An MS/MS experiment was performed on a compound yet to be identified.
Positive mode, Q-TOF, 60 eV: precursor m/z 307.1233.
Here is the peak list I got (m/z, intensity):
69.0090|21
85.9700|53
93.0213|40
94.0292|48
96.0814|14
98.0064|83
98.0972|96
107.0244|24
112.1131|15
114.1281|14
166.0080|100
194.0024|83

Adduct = [M+H]+
Fragments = 194.0024 C7H4N3O2S+, 166.0080 C6H4N3OS+, 98.0972 C6H12N+, 94.0292 C5H4NO+, 69.0090 C2HN2O+
Formula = C14H18N4O2S
Rdbe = 8
Smiles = CC1CCN(C(=O)Nc2nnc(-c3ccco3)s2)CC1C
